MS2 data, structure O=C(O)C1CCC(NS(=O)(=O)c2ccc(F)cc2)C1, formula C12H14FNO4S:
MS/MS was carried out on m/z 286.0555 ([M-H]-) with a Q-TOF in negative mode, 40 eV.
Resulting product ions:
#1 (79.982 | 5) [H2NO2S-]
#2 (95.031 | 3) [C6H4F-]
#3 (110.041 | 30)
#4 (158.992 | 3) [C6H4FO2S-]
#5 (174.003 | 100) [C6H5FNO2S-]
CCS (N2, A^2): 159.2
